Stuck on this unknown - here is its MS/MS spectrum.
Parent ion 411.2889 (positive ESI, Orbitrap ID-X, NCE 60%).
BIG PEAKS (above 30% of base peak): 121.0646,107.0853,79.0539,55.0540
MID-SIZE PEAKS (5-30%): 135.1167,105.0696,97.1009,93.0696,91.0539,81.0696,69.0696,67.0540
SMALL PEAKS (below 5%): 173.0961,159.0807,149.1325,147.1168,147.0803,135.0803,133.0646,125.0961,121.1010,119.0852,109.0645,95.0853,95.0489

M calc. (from [M+H]+): 411.2889 - 1.0073 = 410.2816 Da
The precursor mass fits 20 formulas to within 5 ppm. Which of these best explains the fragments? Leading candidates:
C27H38O3 -1.1 ppm, 100%
C21H39N4O2P +1.4 ppm, 100%
C20H35FN6O2 +2.6 ppm, 100%
C25H37F3O +4.8 ppm, 100%
Rather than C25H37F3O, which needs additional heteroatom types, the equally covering C27H38O3 is selected (-1.1 ppm, RDBE 9).
Main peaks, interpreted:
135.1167 C10H15+, loss of C17H24O3
121.0646 C8H9O+, loss of C19H30O2
107.0853 C8H11+, loss of C19H28O3
93.0696 C7H9+, loss of C20H30O3
81.0696 C6H9+, loss of C21H30O3
79.0539 C6H7+, loss of C21H32O3
55.0540 C4H7+, loss of C23H32O3
Likely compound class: Lipids and lipid-like molecules > Steroids and steroid derivatives > Steroid esters
The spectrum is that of Boldenone Cypionate, C27H38O3, SMILES CC12C=CC(=O)C=C1CCC1C2CCC2(C)C(OC(=O)CCC3CCCC3)CCC12.
